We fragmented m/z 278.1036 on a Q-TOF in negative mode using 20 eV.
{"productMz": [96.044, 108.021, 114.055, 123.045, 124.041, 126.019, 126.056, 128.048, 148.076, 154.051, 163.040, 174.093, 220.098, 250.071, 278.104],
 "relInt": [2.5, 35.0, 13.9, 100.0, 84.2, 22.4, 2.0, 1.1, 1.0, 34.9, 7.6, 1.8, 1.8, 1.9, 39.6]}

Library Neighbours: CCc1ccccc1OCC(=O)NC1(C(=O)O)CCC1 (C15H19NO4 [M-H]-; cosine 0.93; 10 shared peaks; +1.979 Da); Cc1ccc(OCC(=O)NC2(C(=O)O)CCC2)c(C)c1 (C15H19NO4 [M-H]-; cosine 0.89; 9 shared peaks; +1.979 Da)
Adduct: [M-H]-
Neutral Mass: 279.1107
Formula: C14H17NO5
Fragments: 124.041 C6H6NO2-; 123.045 C7H7O2-; 108.021 C6H4O2-
Name: 1-[2-(2-methoxyphenoxy)acetamido]cyclobutane-1-carboxylic acid
Smiles: C(Oc1ccccc1OC)C(=O)NC1(C(=O)O)CCC1
